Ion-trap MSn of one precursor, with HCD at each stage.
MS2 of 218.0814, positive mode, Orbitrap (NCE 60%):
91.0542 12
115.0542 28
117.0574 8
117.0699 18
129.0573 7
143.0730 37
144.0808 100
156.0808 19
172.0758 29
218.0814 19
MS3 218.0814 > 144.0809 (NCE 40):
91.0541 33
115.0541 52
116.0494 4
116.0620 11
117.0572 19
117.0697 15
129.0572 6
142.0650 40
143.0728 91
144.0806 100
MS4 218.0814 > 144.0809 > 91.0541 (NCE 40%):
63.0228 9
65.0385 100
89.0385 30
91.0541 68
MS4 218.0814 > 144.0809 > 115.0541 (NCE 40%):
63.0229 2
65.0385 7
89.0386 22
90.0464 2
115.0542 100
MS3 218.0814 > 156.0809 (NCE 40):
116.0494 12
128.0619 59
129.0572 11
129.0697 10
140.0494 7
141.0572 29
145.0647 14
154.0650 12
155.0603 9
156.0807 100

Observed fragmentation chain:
C12H12NO3+ -(C2H2O3)-> C10H10N+ -(C3H3N)-> C7H7+
C12H12NO3+ -(C2H2O3)-> C10H10N+ -(CH3N)-> C9H7+
C12H12NO3+ -(CH2O3)-> C11H10N+
{"adduct": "[M+H]+", "formula": "C12H11NO3", "smiles": "Cc1cc(C)c2[nH]cc(C(=O)O)c(=O)c2c1"}
